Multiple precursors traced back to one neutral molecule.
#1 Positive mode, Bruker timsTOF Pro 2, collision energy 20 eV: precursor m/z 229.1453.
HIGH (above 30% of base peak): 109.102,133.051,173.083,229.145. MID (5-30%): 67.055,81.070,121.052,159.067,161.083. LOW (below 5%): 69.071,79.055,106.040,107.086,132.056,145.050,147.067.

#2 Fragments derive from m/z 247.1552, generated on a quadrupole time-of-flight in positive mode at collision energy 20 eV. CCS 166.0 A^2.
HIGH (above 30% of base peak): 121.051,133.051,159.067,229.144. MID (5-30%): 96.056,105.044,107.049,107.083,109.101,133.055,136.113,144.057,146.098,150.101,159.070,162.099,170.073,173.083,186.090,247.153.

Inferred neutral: 246.1486 from 229.1453 as [M+H-H2O]+, 246.1479 from 247.1552 as [M+H]+
Give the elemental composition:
C13H18N4O
Fragmentation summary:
from the [M+H]+ precursor, 229.144 C13H17N4+, 159.067 C8H7N4+, 133.051 C6H5N4+, 121.051 C5H5N4+, 109.101 C8H13+
Which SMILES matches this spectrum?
CC(C)C(O)C1(CNc2cnc(C#N)cn2)CC1
Compound:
5-({[1-(1-hydroxy-2-methylpropyl)cyclopropyl]methyl}amino)pyrazine-2-carbonitrile
